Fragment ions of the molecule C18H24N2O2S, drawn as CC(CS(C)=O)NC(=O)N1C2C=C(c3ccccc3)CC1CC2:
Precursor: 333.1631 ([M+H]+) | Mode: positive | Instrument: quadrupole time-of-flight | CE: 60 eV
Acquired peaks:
BIG PEAKS, 30-100%: 91.0547 [C7H7+]
MID-SIZE PEAKS, 5-30%: 105.0703 [C8H9+]	115.0547 [C9H7+]	128.0627 [C10H8+]	141.0703 [C11H9+]	153.0705 [C12H9+]	154.0782 [C12H10+]
SMALL PEAKS, 0-5%: 101.0717 [C4H9N2O+]	127.0550 [C10H7+]	143.0862 [C11H11+]	152.0627 [C12H8+]	156.0815 [C11H10N+]	167.0863 [C13H11+]
